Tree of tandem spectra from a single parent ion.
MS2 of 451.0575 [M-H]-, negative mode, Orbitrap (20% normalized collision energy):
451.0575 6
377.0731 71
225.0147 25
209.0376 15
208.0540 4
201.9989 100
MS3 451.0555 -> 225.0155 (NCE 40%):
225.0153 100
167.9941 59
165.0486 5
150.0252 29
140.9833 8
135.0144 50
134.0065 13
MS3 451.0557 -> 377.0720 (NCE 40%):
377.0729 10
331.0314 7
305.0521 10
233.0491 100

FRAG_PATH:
C18H19N4O4S3- -(C9H10N2O3S)-> C9H9N2OS2-
Q: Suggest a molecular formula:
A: C18H20N4O4S3
Q: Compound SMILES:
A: C(C)OC(=O)Cc1csc(NC(=O)CSc2nc3sc(C)c(C)c3c(=O)n2C)n1
